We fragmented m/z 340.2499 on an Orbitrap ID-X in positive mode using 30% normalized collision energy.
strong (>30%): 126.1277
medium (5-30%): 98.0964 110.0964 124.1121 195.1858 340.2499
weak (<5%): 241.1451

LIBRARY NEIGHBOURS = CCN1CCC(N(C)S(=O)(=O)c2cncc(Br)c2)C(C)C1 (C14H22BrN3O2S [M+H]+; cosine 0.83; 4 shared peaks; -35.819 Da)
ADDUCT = [M+H]+
FORMULA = C20H29N5
PRECURSOR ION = C20H30N5+
FRAGMENTS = 195.1858 C12H23N2+, 126.1277 C8H16N+, 124.1121 C8H14N+, 110.0964 C7H12N+, 98.0964 C6H12N+
NAME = 4-[2-(5-PHENYL-4H-1,2,4-TRIAZOL-3-YL)PYRROLIDIN-1-YL]-1-PROPYLPIPERIDINE
SMILES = CCCN1CCC(N2CCCC2c2nc(-c3ccccc3)n[nH]2)CC1
